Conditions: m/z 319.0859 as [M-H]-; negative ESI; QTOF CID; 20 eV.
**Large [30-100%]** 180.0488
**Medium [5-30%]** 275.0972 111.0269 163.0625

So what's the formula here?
C14H16N4O3S
2D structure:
Cc1cc(C(=O)N2Cc3nnc(C)n3CC2C(=O)O)sc1C
Compound:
7-(4,5-dimethylthiophene-2-carbonyl)-3-methyl-5H,6H,7H,8H-[1,2,4]triazolo[4,3-a]pyrazine-6-carboxylic acid
